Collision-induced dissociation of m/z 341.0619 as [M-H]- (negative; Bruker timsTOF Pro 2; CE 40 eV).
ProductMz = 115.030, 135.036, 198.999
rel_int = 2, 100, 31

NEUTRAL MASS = 342.0686
FORMULA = C14H15FN2O5S
GROUPS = carboxylic acid; nitrile; sulfonamide; benzene ring; aryl fluoride
SMILES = N#Cc1ccc(S(=O)(=O)NCC2(C(=O)O)CCOCC2)cc1F
